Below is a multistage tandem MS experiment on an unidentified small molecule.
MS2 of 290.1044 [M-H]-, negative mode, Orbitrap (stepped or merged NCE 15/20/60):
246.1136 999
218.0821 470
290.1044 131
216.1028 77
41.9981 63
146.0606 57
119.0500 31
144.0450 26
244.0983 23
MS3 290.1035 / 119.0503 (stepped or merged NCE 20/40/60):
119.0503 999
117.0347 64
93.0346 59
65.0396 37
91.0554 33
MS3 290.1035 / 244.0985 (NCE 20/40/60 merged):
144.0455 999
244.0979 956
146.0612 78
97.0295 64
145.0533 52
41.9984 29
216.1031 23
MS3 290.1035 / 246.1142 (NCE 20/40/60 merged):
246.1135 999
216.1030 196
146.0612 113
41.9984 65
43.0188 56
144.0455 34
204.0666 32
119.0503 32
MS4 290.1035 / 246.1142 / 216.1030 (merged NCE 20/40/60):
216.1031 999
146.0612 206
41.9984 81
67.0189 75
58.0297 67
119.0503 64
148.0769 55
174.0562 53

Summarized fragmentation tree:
C15H16NO5-, minus C7H9NO4 gives C8H7O-
C15H16NO5-, minus CH2O2 gives C14H14NO3-
C15H16NO5-, minus CO2 gives C14H16NO3-, minus CH2O gives C13H14NO2-
Formula: C15H17NO5
Smiles: O=C(NC(C(=O)O)c1ccc2c(c1)CCO2)C1CCCO1
